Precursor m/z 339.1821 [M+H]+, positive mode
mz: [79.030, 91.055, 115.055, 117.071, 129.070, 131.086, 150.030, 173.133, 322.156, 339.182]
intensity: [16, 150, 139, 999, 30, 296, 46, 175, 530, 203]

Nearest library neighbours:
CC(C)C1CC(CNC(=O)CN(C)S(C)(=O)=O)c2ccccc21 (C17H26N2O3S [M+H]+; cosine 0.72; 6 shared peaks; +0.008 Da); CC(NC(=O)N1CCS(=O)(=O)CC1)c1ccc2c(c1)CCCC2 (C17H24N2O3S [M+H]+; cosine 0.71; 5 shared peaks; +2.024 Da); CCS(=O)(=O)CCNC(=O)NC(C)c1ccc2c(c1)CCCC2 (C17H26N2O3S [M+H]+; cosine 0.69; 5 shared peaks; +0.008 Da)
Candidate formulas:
C19H22N4O2 (+1.6 ppm), C11H23F5N4O2 (+2.1 ppm), C19H30OS2 (+3.0 ppm), C14H22F4N4O (+5.5 ppm), C11H27ClN8S (-5.8 ppm); 38 CHNOPSFCl formulas within 10 ppm
Formula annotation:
C19H22N4O2
What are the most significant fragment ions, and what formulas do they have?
322.156 C19H20N3O2+, 173.133 C13H17+, 150.030 C6H4N3O2+, 131.086 C10H11+, 129.070 C10H9+, 117.071 C9H9+, 115.055 C9H7+, 91.055 C7H7+
What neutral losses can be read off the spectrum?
H3N (ammonia) to 322.156
functional_groups:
amide, benzene ring
In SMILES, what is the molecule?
CC(C)C1CC(CNC(=O)c2nccnc2C(N)=O)c2ccccc21
Instrument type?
Bruker timsTOF Pro 2
Energy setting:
20/40/60 eV combined
CCS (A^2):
177.8
